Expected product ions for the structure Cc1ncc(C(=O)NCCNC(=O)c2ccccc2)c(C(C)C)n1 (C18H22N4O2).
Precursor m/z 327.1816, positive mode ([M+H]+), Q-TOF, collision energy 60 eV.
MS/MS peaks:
|| MZ || I(rel) ||
|| 163.087 || 15 ||
|| 148.076 || 6 ||
|| 145.076 || 45 ||
|| 135.092 || 24 ||
|| 133.076 || 11 ||
|| 122.060 || 5 ||
|| 121.076 || 6 ||
|| 118.065 || 18 ||
|| 105.034 || 49 ||
|| 104.050 || 6 ||
|| 94.065 || 34 ||
|| 93.057 || 7 ||
|| 93.045 || 7 ||
|| 80.050 || 7 ||
|| 77.039 || 100 ||
|| 67.055 || 12 ||
